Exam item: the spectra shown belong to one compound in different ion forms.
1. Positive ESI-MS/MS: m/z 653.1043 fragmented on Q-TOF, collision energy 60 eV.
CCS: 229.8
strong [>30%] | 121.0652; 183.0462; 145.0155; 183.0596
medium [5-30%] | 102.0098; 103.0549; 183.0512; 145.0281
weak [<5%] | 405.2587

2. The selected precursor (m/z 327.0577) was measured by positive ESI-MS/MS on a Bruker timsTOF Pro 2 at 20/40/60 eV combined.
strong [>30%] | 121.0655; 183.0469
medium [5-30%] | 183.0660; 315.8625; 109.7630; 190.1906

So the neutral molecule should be 326.0485 from 653.1043 as [2M+H]+, 326.0504 from 327.0577 as [M+H]+.
Question: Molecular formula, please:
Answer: C14H15ClN2O3S
Question: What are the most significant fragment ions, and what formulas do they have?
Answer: from the [M+H]+ precursor, 183.0469 C9H11O2S+
Question: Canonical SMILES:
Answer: O=S(C)(=O)c1ccc(C(C)NC(=O)c2cc(Cl)c[nH]2)cc1
